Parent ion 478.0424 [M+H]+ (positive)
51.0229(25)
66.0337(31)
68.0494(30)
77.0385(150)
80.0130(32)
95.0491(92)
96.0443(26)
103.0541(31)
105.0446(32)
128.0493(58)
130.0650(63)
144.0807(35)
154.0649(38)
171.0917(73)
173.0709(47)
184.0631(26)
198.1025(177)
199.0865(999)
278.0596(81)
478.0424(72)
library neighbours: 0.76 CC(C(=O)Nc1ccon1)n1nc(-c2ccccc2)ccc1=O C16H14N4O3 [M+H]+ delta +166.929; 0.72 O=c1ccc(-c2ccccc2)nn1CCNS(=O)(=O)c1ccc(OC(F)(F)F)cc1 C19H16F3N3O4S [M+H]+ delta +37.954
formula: C20H20BrN3O4S
fragments: 199.0865 C12H11N2O+; 198.1025 C12H12N3+; 77.0385 C6H5+
diagnostic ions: 77.0385 = phenyl
rdbe: 12
smiles: C(Cn1nc(-c2ccccc2)ccc1=O)NS(=O)(=O)c1cc(Br)ccc1OCC
instrument: Orbitrap ID-X, MSn scans merged into one pseudo-MS2
collision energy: stepped or merged NCE 20/30/40/60
